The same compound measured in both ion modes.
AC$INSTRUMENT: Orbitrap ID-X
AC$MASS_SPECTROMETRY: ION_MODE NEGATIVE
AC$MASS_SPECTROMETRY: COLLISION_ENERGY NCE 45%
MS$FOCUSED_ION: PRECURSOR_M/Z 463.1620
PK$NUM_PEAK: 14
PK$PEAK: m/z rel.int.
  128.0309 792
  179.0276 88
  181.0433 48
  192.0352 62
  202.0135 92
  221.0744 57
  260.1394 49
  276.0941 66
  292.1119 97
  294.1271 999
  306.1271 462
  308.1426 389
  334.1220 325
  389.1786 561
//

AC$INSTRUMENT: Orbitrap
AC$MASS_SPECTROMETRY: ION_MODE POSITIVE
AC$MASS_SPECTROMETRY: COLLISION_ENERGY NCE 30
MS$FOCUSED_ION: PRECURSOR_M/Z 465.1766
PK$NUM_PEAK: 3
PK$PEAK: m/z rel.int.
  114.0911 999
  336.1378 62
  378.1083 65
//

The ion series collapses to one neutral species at 464.1693 from 463.1620 as [M-H]-; 464.1693 from 465.1766 as [M+H]+.
Q: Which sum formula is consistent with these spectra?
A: C22H26F2N4O3S
Q: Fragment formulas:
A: from the [M-H]- precursor, 334.1220 C16H20N3O3S-, 306.1271 C15H20N3O2S-, 294.1271 C14H20N3O2S-, 292.1119 C14H18N3O2S-, 260.1394 C14H18N3O2-
Q: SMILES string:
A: O=C(CSc1nc(=O)n(CCN2CCOCC2)c2c1CCCC2)Nc1ccc(F)c(F)c1
